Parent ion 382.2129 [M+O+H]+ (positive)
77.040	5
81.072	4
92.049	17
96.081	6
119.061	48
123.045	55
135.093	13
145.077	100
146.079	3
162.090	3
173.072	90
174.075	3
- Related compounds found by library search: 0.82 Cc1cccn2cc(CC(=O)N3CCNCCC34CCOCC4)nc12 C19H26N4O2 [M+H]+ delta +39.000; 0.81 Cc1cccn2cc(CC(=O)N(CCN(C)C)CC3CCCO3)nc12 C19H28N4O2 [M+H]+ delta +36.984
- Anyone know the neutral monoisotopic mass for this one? 365.2103
- Anyone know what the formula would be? C22H27N3O2
- Assign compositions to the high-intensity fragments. 173.072 C10H9N2O+, 145.077 C9H9N2+, 119.061 C7H7N2+
- Loss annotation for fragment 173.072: C12H19NO2
- Inferred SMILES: c1(=O)cc(CN2CCCCCC2c2ccc(CC)o2)nc2c(C)cccn12
- Compound: 2-{[2-(5-ethylfuran-2-yl)azepan-1-yl]methyl}-9-methyl-4H-pyrido[1,2-a]pyrimidin-4-one
- Which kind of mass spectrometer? Bruker timsTOF Pro 2
- CE: 60 eV
- Collision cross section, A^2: 198.0
